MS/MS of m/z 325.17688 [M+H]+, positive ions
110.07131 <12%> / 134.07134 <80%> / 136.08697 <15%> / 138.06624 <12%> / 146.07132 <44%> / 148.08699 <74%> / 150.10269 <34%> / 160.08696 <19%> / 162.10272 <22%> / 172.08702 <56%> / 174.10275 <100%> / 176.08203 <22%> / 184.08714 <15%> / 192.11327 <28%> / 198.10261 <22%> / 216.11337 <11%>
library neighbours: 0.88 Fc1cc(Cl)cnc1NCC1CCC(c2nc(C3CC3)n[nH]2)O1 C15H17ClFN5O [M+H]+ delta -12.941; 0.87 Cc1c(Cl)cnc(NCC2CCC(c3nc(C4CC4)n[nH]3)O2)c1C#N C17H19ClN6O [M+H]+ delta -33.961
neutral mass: 324.1699
formula: C17H20N6O
fragments: 174.10275 C10H12N3+; 172.08702 C10H10N3+; 148.08699 C8H10N3+; 146.07132 C8H8N3+; 134.07134 C7H8N3+
groups: nitrile; pyridine
smiles: c1(C#N)cnc(C)cc1NCC1CCC(c2nc(C3CC3)n[nH]2)O1
instrument: Orbitrap ID-X
collision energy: NCE 45
